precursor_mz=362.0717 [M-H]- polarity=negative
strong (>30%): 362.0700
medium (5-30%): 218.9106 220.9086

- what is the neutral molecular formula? C18H13N5O2S
- Instrument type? Orbitrap ID-X
- Energy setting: NCE 20
